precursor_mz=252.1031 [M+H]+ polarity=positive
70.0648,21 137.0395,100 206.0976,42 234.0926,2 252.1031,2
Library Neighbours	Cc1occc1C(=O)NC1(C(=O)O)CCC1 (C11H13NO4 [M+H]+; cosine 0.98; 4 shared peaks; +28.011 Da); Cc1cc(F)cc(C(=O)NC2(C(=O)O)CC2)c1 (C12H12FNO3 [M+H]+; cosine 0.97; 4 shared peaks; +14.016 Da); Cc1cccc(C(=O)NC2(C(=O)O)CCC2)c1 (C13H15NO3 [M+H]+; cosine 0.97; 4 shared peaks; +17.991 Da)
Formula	C13H14FNO3
Groups	carboxylic acid, amide, benzene ring, aryl fluoride
Smiles	Cc1cc(F)cc(C(=O)NC2(C(=O)O)CCC2)c1
Instrument	Orbitrap ID-X
Collision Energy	20% (normalized)
